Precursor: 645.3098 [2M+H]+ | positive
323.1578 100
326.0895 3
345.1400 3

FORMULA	C14H21F3N2O3
FRAGMENTS	323.1578 C14H22F3N2O3+
INSTRUMENT	Bruker timsTOF Pro 2
COLLISION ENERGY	20 eV
CCS	234.9
